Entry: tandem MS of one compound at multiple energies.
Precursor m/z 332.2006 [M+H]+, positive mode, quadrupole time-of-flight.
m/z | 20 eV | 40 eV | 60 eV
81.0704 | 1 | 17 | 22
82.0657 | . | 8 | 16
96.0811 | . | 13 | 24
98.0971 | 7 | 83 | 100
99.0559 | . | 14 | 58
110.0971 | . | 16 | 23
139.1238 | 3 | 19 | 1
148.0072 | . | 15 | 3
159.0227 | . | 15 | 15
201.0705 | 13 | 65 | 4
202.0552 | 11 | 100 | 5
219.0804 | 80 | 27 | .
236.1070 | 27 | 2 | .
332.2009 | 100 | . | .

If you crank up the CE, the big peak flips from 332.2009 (C15H30N3O3S+) to 98.0971 (C6H12N+).
Major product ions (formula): 236.1070 C8H18N3O3S+; 219.0804 C8H15N2O3S+; 202.0552 C8H12NO3S+; 201.0705 C8H13N2O2S+; 148.0072 C4H6NO3S+; 139.1238 C8H15N2+; 110.0971 C7H12N+; 99.0559 C4H7N2O+
Proposed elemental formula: C15H29N3O3S
Which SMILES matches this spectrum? O=C(CS(=O)(=O)NC1CCC(C)CC1)N1CCC(N)CC1C
